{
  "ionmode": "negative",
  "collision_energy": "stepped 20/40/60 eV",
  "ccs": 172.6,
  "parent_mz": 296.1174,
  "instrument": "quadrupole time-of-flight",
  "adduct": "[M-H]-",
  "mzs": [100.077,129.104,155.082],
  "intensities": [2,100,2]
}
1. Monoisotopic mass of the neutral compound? 297.1244
2. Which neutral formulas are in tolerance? C14H20ClN3O2 (+0.9 ppm), C15H15N5O2 (+7.1 ppm), C10H16ClN9 (+10.0 ppm); 28 CHNOPSFCl formulas within 10 ppm
3. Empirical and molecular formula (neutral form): C14H20ClN3O2
4. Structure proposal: CC(C)C(=O)NCCNC(=O)NCc1ccc(Cl)cc1
